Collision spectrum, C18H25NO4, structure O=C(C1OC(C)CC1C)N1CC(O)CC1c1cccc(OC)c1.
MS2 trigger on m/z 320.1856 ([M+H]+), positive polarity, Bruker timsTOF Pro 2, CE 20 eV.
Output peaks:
+++ (30-100%): 99.0807 [C6H11O+],320.1860 [C18H26NO4+],159.0809 [C11H11O+],302.1751 [C18H24NO3+],176.1076 [C11H14NO+],186.1133 [C9H16NO3+]
++ (5-30%): 172.0867,144.1026 [C7H14NO2+],215.0929,194.1185 [C11H16NO2+],137.0712,282.1719
+ (0-5%): 154.0972,144.0577 [C10H8O+]
Collision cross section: 173.9
